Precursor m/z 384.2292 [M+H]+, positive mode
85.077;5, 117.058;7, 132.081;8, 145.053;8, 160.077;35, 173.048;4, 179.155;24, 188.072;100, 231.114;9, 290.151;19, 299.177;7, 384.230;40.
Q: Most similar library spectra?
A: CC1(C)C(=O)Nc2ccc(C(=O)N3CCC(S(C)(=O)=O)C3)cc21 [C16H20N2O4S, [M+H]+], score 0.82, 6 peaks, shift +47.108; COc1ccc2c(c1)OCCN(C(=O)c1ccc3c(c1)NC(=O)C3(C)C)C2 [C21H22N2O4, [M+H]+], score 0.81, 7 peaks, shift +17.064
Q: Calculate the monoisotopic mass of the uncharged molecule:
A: 383.2209
Q: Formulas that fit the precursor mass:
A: C15H29N9OS (+0.9 ppm), C22H29N3O3 (+2.7 ppm), C16H30N7O2P (+5.4 ppm), C15H34FN5OS2 (+7.9 ppm), C20H28F3N3O (+9.1 ppm); 46 CHNOPSFCl formulas within 10 ppm
Q: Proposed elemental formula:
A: C22H29N3O3
Q: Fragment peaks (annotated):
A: 188.072 C11H10NO2+; 179.155 C11H19N2+; 160.077 C10H10NO+
Q: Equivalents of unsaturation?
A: 10
Q: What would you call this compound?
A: 6-{1-acetyl-1,4-diazaspiro[5.5]undecane-4-carbonyl}-3,3-dimethyl-2,3-dihydro-1H-indol-2-one
Q: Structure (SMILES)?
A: O=C(C)N1CCN(C(=O)c2ccc3c(c2)NC(=O)C3(C)C)CC12CCCCC2
Q: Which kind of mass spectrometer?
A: Bruker timsTOF Pro 2
Q: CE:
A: 20/40/60 eV combined
Q: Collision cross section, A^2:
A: 197.9
